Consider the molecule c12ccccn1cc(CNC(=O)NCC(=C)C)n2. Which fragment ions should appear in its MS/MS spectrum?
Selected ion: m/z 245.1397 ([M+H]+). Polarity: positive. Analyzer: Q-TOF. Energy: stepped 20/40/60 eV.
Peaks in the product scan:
#m/z (Th)	Rel. Int. [%]
174.067	11.2
148.088	29.8
131.061	100.0
105.046	29.1
78.035	8.2
